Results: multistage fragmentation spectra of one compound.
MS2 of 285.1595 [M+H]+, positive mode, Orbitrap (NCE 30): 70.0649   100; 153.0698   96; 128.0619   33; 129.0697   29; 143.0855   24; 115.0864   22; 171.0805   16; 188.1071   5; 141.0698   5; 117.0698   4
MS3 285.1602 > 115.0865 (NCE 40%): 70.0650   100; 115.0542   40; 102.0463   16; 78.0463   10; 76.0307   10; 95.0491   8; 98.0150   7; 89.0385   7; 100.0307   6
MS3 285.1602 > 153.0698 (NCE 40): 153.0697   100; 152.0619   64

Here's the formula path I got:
C17H21N2O2+ -(C12H10O)-> C5H11N2O+
C17H21N2O2+ -(C5H12N2O2)-> C12H9+
Formula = C17H20N2O2
Smiles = N1CCCC1C(=O)NC1c2ccccc2CC1OCC#C
